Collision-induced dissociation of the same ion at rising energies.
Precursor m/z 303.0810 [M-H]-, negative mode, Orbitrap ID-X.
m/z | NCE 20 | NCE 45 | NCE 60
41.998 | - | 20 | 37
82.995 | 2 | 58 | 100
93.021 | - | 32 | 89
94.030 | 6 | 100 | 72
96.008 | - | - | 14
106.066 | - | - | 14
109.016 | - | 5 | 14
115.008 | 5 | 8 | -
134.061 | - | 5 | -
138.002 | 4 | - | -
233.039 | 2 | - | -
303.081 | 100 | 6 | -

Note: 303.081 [C15H15N2O3S-] is the top peak at low CE, replaced by 82.995 [C4H3S-] once the energy is high.
1. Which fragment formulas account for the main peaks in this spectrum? 106.066 C7H8N-, 94.030 C5H4NO-, 93.021 C5H3NO-, 82.995 C4H3S-, 41.998 CNO-
2. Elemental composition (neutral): C15H16N2O3S
3. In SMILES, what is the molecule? n1ccc(C(=O)NCc2cccs2)cc1OC1CCOC1
